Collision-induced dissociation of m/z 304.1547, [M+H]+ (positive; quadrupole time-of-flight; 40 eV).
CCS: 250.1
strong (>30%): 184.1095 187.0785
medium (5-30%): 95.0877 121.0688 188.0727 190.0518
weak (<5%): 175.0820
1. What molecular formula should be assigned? C17H21NO4
2. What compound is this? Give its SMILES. COCc1cc(NC(=O)C23CCC(CC2)C3)cc(C(=O)O)c1
